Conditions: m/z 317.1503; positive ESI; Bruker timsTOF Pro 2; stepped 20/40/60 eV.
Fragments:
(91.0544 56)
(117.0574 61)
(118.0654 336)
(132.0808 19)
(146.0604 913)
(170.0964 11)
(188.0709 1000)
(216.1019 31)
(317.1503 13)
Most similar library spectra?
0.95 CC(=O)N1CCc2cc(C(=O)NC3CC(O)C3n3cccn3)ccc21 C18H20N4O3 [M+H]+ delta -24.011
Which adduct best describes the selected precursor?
[M+H]+
Which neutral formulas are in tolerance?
C17H20N2O4 (+2.3 ppm), C15H22F2N2OS (+3.0 ppm), C15H25FN2S2 (-4.1 ppm); 47 CHNOPSFCl formulas within 10 ppm
Neutral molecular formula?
C17H20N2O4
Write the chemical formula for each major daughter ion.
216.1019 C13H14NO2+, 188.0709 C11H10NO2+, 146.0604 C9H8NO+, 118.0654 C8H8N+, 117.0574 C8H7N+, 91.0544 C7H7+
List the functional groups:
ester; amide; methoxy; benzene ring; pyrrolidine
Which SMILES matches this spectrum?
COC(=O)C1CCCN1C(=O)c1ccc2c(c1)CCN2C(C)=O
Best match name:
methyl 1-(1-acetyl-2,3-dihydro-1H-indole-5-carbonyl)pyrrolidine-2-carboxylate
